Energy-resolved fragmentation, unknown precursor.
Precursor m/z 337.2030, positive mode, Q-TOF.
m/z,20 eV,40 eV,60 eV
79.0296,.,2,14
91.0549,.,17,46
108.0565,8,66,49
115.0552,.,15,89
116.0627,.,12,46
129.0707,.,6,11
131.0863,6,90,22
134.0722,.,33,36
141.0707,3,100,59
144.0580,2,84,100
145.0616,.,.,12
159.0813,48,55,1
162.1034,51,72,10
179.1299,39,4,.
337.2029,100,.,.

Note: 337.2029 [C20H25N4O+] is the top peak at low CE, replaced by 144.0580 [C8H6N3+] once the energy is high.
Precursor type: [M+H]+
Formula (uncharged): C20H24N4O
Please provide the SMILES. C1(c2ccccc2C)CC1C(=O)NC1CCN(c2ncccn2)CC1
